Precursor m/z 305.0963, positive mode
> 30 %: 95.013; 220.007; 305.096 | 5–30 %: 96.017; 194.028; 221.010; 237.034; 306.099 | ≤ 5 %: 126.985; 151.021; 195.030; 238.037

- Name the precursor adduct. [M+H]+
- What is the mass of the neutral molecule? 304.0882
- Empirical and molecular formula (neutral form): C15H16N2O3S
- Precursor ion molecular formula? C15H17N2O3S+
- Fragment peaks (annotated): 237.034 C10H9N2O3S+, 220.007 C10H6NO3S+, 194.028 C9H8NO2S+, 95.013 C5H3O2+
- Can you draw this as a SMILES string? c1cc(C(=O)NCC2CCC2)sc1NC(=O)c1ccco1
- Which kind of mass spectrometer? Bruker timsTOF Pro 2
- Energy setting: stepped 20/40/60 eV
- Collision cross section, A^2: 175.2
